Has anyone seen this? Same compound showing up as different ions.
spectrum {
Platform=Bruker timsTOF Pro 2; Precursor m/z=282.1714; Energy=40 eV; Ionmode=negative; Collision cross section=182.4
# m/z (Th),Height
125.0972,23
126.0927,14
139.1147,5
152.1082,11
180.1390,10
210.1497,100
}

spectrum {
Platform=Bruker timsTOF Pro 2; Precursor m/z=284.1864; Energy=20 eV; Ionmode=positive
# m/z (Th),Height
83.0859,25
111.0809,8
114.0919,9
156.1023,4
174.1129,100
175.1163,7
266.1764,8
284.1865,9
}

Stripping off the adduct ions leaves 283.1787 from 282.1714 as [M-H]-; 283.1791 from 284.1864 as [M+H]+.
Question: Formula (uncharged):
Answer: C15H25NO4
Question: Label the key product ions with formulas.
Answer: from the [M-H]- precursor, 210.1497 C12H20NO2-, 180.1390 C11H18NO-, 152.1082 C9H14NO-, 126.0927 C7H12NO-, 125.0972 C8H13O-
Question: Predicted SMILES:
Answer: O=C(O)CCN(C(=O)C1CCCCC1)C1CCOCC1
Question: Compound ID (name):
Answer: 3-[1-cyclohexyl-N-(oxan-4-yl)formamido]propanoic acid
